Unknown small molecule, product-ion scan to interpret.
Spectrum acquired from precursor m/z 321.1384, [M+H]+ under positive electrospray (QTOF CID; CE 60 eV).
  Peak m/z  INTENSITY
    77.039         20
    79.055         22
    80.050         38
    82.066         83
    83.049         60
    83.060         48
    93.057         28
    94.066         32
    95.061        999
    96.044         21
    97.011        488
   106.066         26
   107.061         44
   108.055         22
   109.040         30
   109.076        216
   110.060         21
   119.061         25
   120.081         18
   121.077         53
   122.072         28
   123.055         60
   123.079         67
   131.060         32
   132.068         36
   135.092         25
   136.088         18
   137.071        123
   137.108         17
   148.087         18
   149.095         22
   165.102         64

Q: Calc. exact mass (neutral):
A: 320.1307
Q: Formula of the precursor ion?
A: C15H21N4O2S+
Q: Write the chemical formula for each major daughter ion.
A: 137.071 C7H9N2O+, 109.076 C6H9N2+, 97.011 C5H5S+, 95.061 C5H7N2+, 82.066 C5H8N+
Q: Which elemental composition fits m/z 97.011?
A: C5H5S+
Q: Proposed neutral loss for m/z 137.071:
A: C8H12N2OS
Q: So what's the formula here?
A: C15H20N4O2S
Q: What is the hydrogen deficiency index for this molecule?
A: 8
Q: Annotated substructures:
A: urea; thiophene; pyrazole
Q: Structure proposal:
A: Cn1cc(C2OCCCC2NC(=O)NCc2ccsc2)cn1
